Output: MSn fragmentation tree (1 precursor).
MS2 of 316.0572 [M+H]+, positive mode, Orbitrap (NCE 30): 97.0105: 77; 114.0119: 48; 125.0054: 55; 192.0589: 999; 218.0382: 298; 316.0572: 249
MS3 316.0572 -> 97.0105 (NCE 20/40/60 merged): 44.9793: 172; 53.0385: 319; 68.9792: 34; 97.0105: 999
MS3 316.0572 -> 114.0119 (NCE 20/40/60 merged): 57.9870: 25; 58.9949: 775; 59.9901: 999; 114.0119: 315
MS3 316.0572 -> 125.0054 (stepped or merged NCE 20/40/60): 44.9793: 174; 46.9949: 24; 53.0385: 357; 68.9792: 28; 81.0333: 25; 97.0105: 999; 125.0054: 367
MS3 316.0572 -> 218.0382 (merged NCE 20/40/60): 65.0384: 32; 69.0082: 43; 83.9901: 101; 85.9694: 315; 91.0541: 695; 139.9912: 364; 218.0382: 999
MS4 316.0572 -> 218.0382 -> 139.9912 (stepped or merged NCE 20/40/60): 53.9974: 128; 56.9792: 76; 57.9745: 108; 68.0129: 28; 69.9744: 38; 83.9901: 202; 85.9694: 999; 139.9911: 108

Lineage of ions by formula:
C15H14N3OS2+ -(C10H9N3OS)-> C5H5S+
C15H14N3OS2+ -(C12H10OS)-> C3H4N3S+
C15H14N3OS2+ -(C9H9N3S)-> C6H5OS+
C15H14N3OS2+ -(C5H6S)-> C10H8N3OS+ -(C6H6)-> C4H2N3OS+
Q: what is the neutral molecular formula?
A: C15H13N3OS2
Q: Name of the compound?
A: N-(5-benzyl-1,3,4-thiadiazol-2-yl)-2-(thiophen-2-yl)acetamide
Q: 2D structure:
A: O=C(Cc1cccs1)Nc1nnc(Cc2ccccc2)s1
